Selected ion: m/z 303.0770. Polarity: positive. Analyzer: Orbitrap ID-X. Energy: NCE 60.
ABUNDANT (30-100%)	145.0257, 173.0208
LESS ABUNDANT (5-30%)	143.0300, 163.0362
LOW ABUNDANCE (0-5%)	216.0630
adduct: [M+H]+
neutral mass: 302.0701
formula: C13H13F3N2OS
smiles: CCSC1=NCCN1C(=O)c1ccc(C(F)(F)F)cc1
